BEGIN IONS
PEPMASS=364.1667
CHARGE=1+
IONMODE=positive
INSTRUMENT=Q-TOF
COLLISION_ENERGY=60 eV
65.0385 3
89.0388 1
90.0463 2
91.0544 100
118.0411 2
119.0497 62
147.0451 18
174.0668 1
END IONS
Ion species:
[M+H]+
Monoisotopic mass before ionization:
363.1583
What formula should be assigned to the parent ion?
C21H22N3O3+
Assigned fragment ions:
147.0451 C9H7O2+, 119.0497 C8H7O+, 91.0544 C7H7+
Annotate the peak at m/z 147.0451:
C9H7O2+
Neutral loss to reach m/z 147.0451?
C12H15N3O
Marker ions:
91.0544 = benzyl/tropylium
Molecular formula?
C21H21N3O3
How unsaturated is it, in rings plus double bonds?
13
Groups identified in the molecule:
amide, benzene ring, pyrimidine
Molecular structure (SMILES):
CC(C)N(Cc1nc2ccccc2c(=O)[nH]1)C(=O)c1ccc2c(c1)COC2
